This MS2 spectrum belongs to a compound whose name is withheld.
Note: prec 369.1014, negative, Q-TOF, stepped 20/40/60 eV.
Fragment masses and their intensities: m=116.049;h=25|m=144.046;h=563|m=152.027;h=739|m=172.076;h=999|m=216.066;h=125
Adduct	[M-H]-
Neutral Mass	370.1084
Precursor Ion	C20H18ClN2O3-
Fragments	216.066 C12H10NO3-, 172.076 C11H10NO-, 152.027 C8H7ClN-, 144.046 C9H6NO-
Formula	C20H19ClN2O3
Rdbe	12
Groups	amide, phenol, benzene ring, pyrrolidine, aryl chloride
Smiles	O=C(C1CCCN1C(=O)c1ccccc1O)N1CCc2c(Cl)cccc21
